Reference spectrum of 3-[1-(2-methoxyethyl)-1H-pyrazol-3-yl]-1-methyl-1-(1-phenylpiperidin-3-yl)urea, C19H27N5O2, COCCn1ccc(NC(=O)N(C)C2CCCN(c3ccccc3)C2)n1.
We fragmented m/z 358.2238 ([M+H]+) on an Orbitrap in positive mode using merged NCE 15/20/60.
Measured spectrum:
mz_values = { 59.0489, 81.0442, 104.0491, 121.0645, 132.0805, 136.0502, 158.0962, 160.1119, 168.0768, 189.1275, 191.1543, 358.2210 };
intensity_values = { 17, 2, 4, 4, 10, 35, 8, 47, 39, 4, 100, 3 };
ann = ["C3H7O+", "C4H5N2+", "C7H6N+", "", "C9H10N+", "C6H6N3O+", "C11H12N+", "C11H14N+", "C7H10N3O2+", "", "C12H19N2+", ""]
